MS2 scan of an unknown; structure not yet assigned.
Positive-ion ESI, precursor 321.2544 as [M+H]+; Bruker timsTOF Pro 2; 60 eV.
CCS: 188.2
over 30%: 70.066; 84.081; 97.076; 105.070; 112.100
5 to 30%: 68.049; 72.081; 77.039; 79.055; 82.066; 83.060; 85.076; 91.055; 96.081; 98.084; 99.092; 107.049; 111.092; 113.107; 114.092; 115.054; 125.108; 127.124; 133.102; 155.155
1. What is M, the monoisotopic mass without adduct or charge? 320.2464
2. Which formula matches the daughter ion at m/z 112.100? C6H12N2+
3. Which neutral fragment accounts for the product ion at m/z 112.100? C13H21O2
4. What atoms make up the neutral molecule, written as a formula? C19H32N2O2
5. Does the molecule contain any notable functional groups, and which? alcohol; tertiary amine; benzene ring; piperazine
6. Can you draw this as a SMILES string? CCN1CCN(CC(O)COc2ccc(C(C)(C)C)cc2)CC1
7. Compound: 1-(4-tert-butylphenoxy)-3-(4-ethylpiperazin-1-yl)propan-2-ol
